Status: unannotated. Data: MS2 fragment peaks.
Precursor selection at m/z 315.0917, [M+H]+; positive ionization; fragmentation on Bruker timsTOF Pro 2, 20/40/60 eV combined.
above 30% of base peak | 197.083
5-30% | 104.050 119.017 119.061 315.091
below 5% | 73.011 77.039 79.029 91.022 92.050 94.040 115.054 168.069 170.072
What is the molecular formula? C15H14N4O2S. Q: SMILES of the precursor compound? CC(CSc1ccc2nnc(-c3ccccc3)n2n1)C(=O)O.
